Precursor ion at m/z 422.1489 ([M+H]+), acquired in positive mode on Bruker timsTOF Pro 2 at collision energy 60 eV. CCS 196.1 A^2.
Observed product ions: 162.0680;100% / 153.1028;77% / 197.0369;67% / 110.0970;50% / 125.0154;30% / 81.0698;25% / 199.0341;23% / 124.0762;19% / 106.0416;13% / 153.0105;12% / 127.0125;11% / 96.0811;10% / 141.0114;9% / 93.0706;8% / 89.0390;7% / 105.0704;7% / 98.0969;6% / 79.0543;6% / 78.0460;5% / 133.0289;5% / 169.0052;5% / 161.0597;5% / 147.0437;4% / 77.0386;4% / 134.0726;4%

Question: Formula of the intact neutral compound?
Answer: C20H24ClN3O5
Question: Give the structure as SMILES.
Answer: O=C(CN1C(=O)NC2(CCCCC2)C1=O)NCCc1cc(Cl)c2c(c1)OCCO2
